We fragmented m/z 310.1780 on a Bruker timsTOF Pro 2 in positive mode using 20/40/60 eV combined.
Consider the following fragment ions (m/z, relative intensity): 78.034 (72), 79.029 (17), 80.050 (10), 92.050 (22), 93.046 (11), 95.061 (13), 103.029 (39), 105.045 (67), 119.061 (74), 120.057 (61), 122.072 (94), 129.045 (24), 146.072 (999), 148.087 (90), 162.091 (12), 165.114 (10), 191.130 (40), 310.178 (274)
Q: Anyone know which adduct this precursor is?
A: [M+H]+
Q: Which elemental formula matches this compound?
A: C16H19N7
Q: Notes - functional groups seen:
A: tertiary amine, nitrile, pyridine, piperazine, pyrimidine
Q: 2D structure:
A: c1ccnc(N2CCN(CCNc3ncccc3C#N)CC2)n1
